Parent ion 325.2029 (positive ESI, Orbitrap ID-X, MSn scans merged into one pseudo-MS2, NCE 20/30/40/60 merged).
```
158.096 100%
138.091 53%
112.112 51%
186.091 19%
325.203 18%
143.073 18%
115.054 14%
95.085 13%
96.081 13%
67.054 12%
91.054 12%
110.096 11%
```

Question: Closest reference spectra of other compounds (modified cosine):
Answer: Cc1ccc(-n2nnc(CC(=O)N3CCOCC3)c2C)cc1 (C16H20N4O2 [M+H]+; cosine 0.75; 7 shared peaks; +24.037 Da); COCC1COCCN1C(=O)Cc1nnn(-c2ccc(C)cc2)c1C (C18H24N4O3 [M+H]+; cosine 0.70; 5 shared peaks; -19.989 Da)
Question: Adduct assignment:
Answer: [M+H-H2O]+
Question: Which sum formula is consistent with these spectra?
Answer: C19H26N4O2
Question: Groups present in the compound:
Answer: amide; alcohol; benzene ring; pyrrolidine
Question: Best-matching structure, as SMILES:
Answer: Cc1ccc(-n2nnc(CC(=O)N3CCCC3C(C)(C)O)c2C)cc1
